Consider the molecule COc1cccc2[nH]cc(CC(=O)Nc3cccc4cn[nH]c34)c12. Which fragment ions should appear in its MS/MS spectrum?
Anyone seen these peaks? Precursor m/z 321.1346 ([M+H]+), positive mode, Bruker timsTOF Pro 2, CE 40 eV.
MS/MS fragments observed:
abundant [30-100%]: 130.065 [C9H8N+] / 134.072 [C7H8N3+] / 160.051 [C8H6N3O+] / 160.076 [C10H10NO+]
less abundant [5-30%]: 103.055 / 107.061 / 117.046 [C7H5N2+] / 117.058 [C8H7N+] / 132.056 [C7H6N3+] / 132.081 [C9H10N+] / 133.064 / 145.053
low abundance [0-5%]: 80.050 / 105.045 / 118.064 / 162.092 [C10H12NO+]
